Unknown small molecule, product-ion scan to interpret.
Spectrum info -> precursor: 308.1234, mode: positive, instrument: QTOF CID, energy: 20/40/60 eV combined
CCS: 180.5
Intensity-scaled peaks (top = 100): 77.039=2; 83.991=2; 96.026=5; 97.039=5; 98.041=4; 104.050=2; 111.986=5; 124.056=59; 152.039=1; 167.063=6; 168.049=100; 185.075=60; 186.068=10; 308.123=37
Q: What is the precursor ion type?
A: [M+H]+
Q: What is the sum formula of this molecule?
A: C15H18FN3OS
Q: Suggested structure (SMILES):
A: CC(NC(=O)c1csc(C(C)(C)C)n1)c1cncc(F)c1
